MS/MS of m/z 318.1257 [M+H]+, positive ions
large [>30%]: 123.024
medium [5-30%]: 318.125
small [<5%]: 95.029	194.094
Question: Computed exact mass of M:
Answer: 317.1176
Question: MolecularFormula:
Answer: C16H16FN3O3
Question: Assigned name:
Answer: 1-(3-fluorobenzoyl)-4-(3-methyl-1,2-oxazole-5-carbonyl)piperazine
Question: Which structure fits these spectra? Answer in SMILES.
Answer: N1(C(=O)c2cc(C)no2)CCN(C(=O)c2cccc(F)c2)CC1
Question: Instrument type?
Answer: Bruker timsTOF Pro 2
Question: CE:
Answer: 20 eV
Question: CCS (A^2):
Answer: 177.8
